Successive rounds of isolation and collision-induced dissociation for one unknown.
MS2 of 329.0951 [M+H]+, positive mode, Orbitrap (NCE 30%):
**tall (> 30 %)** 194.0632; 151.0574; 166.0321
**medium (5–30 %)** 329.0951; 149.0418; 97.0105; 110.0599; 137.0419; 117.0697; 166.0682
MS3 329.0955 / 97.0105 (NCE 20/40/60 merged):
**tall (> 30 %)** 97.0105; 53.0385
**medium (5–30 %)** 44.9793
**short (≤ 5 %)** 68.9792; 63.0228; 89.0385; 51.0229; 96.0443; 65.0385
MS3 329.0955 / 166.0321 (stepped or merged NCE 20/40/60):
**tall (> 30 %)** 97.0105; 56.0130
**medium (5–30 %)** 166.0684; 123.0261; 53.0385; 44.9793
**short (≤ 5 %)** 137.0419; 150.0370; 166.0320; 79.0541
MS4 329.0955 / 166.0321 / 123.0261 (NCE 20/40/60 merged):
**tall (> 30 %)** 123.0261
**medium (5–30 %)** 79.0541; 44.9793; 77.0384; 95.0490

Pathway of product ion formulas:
C17H17N2O3S+, minus C12H12N2O3 gives C5H5S+
C17H17N2O3S+, minus C9H9NO2 gives C8H8NOS+, minus CHNO gives C7H7S+
FORMULA: C17H16N2O3S
SMILES: O=C(c1cc(-c2ccco2)on1)N1CCC(c2cccs2)CC1
